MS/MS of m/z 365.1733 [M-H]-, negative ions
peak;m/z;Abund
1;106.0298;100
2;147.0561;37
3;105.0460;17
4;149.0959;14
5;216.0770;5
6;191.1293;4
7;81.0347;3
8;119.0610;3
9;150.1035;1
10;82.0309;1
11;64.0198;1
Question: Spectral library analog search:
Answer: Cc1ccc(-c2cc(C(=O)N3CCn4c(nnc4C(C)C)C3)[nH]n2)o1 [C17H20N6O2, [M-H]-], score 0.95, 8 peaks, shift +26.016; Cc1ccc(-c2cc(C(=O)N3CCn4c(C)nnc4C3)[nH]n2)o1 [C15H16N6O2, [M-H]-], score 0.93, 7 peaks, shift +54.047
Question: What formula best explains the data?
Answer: C19H22N6O2
Question: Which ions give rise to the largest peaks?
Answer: 216.0770 C11H10N3O2-; 147.0561 C8H7N2O-; 105.0460 C6H5N2-
Question: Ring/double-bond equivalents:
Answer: 12
Question: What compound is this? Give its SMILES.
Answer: Cc1ccc(-c2cc(C(=O)N3CCn4c(nnc4C4CCCC4)C3)[nH]n2)o1
Question: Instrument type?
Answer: Bruker timsTOF Pro 2
Question: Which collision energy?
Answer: 60 eV
Question: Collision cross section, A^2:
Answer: 202.8
